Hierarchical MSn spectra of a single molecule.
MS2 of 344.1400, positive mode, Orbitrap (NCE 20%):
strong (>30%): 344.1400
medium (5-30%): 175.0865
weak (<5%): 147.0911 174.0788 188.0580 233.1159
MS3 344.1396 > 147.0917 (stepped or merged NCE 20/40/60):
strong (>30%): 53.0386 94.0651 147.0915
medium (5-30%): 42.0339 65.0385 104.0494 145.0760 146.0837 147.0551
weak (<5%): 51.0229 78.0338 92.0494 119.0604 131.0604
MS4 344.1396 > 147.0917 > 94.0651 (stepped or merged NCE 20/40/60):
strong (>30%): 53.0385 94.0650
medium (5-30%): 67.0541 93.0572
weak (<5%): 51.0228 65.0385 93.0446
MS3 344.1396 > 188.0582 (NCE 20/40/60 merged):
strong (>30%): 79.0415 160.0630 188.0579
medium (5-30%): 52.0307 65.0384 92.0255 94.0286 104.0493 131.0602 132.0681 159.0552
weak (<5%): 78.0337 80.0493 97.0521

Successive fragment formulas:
C18H19FN3O3+ -(C9H8FNO3)-> C9H11N2+ -(C3H3N)-> C6H8N+
C18H19FN3O3+ -(C8H11FNO)-> C10H8N2O2+
1. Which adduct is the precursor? [M+H]+
2. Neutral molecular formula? C18H18FN3O3
3. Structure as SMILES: c1cc(F)ccc1OCC(=O)NCCc1nc(-c2ccco2)cn1C
